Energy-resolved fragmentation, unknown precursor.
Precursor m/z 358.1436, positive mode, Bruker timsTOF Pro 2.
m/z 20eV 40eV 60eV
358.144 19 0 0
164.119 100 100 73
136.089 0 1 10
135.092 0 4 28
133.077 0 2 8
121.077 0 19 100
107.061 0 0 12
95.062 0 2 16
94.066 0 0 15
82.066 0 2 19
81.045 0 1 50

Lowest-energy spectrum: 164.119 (C9H14N3+) on top. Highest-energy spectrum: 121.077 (C7H9N2+) on top.
Question: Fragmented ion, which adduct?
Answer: [M+H]+
Question: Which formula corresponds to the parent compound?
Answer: C18H20ClN5O
Question: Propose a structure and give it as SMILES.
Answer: Clc1cccc(-c2noc(CCN3CCCC(c4ccn[nH]4)C3)n2)c1
